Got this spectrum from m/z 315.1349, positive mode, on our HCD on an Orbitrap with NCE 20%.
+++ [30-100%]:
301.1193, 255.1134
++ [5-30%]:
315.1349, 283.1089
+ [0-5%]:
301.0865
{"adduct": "[M+H]+", "formula": "C17H18N2O4", "smiles": "CCc1c(C(=O)OC)ncc2[nH]c3cc(OC)c(OC)cc3c12", "name": "DMCM"}
